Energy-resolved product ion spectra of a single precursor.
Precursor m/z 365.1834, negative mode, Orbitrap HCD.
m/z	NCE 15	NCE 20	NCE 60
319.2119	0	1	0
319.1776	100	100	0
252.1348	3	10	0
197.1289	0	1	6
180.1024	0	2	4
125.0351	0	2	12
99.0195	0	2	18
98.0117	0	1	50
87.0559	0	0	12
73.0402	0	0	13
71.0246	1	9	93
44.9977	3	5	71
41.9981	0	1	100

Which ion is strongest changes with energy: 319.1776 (C16H23N4O3-) at the low end, 41.9981 (CNO-) at the high end.
- Which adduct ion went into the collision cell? [M+HCOO]-
- Exercise: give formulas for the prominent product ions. 319.1776 C16H23N4O3-; 125.0351 C5H5N2O2-; 87.0559 C3H7N2O-; 71.0246 C2H3N2O-; 41.9981 CNO-
- Neutral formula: C16H24N4O3
- Suggested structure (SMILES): CC(NC(=O)C1CCCCC1)C(=O)NCc1nc(C2CC2)no1
- Give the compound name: 2-(cyclohexylformamido)-N-[(3-cyclopropyl-1,2,4-oxadiazol-5-yl)methyl]propanamide
